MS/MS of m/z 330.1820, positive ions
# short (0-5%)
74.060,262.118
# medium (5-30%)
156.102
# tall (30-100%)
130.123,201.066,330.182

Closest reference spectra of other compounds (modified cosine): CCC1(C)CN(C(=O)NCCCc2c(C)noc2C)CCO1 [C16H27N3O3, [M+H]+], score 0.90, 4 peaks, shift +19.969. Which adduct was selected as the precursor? [M+H]+. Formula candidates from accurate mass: C18H23N3O3 (+2.4 ppm), C15H27N3O3S (-7.9 ppm), C11H28FN5OS2 (+8.5 ppm), C11H28N3O6P (+9.6 ppm), C23H23NO (-9.8 ppm); 36 CHNOPSFCl formulas within 10 ppm. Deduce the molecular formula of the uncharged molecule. C18H23N3O3. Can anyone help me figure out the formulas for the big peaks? 201.066 C11H9N2O2+, 156.102 C8H14NO2+, 130.123 C7H16NO+. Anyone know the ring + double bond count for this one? 9. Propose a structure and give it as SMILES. CCCC1CN(C(=O)NCc2cc(=O)[nH]c3ccccc23)CCO1. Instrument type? Bruker timsTOF Pro 2. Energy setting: 20 eV. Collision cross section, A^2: 184.7.
